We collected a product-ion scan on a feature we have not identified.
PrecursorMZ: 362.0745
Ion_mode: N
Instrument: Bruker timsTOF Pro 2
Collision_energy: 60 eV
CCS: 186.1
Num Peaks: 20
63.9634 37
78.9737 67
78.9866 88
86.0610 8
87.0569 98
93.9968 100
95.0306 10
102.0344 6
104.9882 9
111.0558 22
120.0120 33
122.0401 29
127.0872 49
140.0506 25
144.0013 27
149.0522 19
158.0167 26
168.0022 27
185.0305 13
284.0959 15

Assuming [M-H]-, subtracting the adduct gives 362.0745 + 1.0073 = 363.0818 Da for the neutral.
Mass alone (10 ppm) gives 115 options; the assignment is C14H19ClFN3O3S, error -0.5 ppm, RDBE 6.
The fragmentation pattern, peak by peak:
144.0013 C6H4ClFN-, loss of C8H14N2O3S
127.0872 C6H11N2O-, loss of C8H7ClFNO2S
120.0120 C3H6NO2S-, loss of C11H12ClFN2O
93.9968 CH4NO2S-, loss of C13H14ClFN2O
87.0569 C3H7N2O-, loss of C11H11ClFNO2S
78.9866 CH3O2S-, loss of C13H15ClFN3O
63.9634 O2S-, loss of C14H18ClFN3O
Pretty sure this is CC(NS(C)(=O)=O)C(=O)NC1CCN(c2ccc(F)c(Cl)c2)C1 - formula checks out as C14H19ClFN3O3S.
